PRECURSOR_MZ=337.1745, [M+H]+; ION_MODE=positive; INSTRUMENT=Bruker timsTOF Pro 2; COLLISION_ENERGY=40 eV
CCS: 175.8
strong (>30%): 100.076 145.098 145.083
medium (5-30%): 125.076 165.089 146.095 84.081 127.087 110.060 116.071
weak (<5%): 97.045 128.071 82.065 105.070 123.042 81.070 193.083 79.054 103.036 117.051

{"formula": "C15H23F3N2O3", "smiles": "NC(=O)C1(O)CCCN(C(=O)CC2CCC(C(F)(F)F)CC2)C1"}
